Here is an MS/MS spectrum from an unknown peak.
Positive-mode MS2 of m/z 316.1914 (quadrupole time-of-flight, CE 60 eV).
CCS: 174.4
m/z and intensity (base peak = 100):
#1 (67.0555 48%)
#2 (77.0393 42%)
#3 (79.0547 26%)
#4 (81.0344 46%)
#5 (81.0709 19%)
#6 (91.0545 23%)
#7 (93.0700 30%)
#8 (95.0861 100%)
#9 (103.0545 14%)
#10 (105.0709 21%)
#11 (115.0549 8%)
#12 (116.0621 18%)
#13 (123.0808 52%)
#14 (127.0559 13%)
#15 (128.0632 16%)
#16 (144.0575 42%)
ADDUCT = [M+H]+
PRECURSOR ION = C19H26NO3+
FORMULA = C19H25NO3
RDBE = 8
SMILES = COc1cccc(C2CC(O)CN2C(=O)C=C2CCCCC2)c1
